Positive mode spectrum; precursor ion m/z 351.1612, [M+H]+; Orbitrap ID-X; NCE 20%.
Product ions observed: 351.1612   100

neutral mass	350.1543
candidate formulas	C20H19FN4O (-1.0 ppm), C22H23ClN2 (-3.0 ppm), C8H22F3N8O2P (-4.6 ppm); 31 CHNOPSFCl formulas within 5 ppm
formula	C20H19FN4O
precursor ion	C20H20FN4O+
